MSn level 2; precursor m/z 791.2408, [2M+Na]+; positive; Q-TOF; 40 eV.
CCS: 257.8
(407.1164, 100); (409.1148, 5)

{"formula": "C19H20N4O3S", "precursor_ion": "C38H40N8NaO6S2+"}
